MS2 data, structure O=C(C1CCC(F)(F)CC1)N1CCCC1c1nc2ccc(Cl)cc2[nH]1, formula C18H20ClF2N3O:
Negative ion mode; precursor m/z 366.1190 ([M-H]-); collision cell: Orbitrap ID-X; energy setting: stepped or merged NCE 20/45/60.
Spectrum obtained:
366.1184: 73 "C18H19ClF2N3O-";
220.0641: 100 "C11H11ClN3-";
203.0376: 2 "C11H8ClN2-";
192.0327: 13 "C9H7ClN3-";
191.0375: 18 "C10H8ClN2-";
165.0217: 2 "C8H6ClN2-";
151.0062: 21 "C7H4ClN2-"
